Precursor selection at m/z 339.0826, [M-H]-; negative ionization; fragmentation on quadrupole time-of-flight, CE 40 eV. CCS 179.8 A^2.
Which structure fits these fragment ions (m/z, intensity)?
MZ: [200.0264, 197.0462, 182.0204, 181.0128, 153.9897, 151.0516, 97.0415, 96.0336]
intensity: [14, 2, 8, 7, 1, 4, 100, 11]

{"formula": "C15H17FN2O4S", "rdbe": "8", "groups": "amide; methoxy; benzene ring; aryl fluoride", "smiles": "COc1ccc(CS(=O)C(C)C(=O)Nc2cc(C)no2)cc1F"}
